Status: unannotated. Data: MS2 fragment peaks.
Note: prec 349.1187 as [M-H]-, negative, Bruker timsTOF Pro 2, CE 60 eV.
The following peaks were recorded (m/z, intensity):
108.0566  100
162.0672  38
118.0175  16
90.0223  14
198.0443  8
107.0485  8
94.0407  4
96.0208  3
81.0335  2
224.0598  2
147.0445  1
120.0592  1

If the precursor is [M-H]-, then M = 349.1187 + 1.0073 = 350.1260 Da.
Accurate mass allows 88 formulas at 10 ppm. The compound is C15H19ClN6O2 (+0.5 ppm, 9 rings plus double bonds).
Candidate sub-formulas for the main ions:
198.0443 C8H9ClN3O-, loss of C7H9N3O
162.0672 C8H8N3O-, loss of C7H10ClN3O
108.0566 C5H6N3-, loss of C10H12ClN3O2
94.0407 C4H4N3-, loss of C11H14ClN3O2
90.0223 C5H2N2-, loss of C10H16ClN4O2
Identified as CN(C)C(=O)c1cnc(NCC2CCC(c3ncn[nH]3)O2)c(Cl)c1 (molecular formula C15H19ClN6O2).
